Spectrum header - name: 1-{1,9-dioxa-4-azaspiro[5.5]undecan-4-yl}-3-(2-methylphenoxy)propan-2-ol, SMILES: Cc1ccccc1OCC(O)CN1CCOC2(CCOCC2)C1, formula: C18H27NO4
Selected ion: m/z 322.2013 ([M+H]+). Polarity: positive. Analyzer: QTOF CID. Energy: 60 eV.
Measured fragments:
77.040:26 79.055:15 82.066:17 91.055:100 94.066:17 97.066:20 112.076:16 119.086:16
